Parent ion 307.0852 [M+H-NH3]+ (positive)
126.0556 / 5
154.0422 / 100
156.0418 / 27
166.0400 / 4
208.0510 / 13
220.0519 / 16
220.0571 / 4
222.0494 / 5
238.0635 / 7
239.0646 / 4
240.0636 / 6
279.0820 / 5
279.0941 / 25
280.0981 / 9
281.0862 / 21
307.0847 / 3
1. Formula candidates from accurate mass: C15H18ClN3O3 (+2.5 ppm), C14H18N3O4P (+3.0 ppm), C13H22FNO3S2 (+6.1 ppm), C8H14F5N5O3 (+8.6 ppm), C10H16ClF2N7O (-8.7 ppm); 57 CHNOPSFCl formulas within 10 ppm
2. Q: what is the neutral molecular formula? C15H18ClN3O3
3. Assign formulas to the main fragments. 279.0941 C14H16ClN2O2+, 154.0422 C8H9ClN+, 126.0556 C6H8NO2+
4. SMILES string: CC(=O)N1CC(C(=O)NC(C)(C(N)=O)c2cccc(Cl)c2)C1
5. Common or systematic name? 2-[(1-acetylazetidin-3-yl)formamido]-2-(3-chlorophenyl)propanamide
6. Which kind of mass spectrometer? Bruker timsTOF Pro 2
7. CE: 20 eV
8. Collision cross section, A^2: 179.7
